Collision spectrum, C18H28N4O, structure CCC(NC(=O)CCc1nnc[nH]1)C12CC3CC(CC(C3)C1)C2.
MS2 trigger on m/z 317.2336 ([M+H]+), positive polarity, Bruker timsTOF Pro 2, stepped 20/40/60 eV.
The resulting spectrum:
317.235[1.00], 135.118[0.76], 124.051[0.25], 96.056[0.12], 141.078[0.08], 93.070[0.07], 107.086[0.06], 79.055[0.04], 77.039[0.02]
Ion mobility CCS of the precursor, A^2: 183.3
